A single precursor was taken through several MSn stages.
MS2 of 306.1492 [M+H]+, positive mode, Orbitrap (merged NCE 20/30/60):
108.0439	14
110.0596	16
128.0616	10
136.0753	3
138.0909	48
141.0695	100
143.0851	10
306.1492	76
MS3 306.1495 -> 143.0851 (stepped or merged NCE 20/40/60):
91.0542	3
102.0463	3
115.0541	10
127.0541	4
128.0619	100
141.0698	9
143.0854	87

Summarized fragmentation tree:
C20H20NO2+ -(C9H9NO2)-> C11H11+
Question: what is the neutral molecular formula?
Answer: C20H19NO2
Question: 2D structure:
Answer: CCOc1ccc(NC(=O)Cc2cccc3ccccc23)cc1
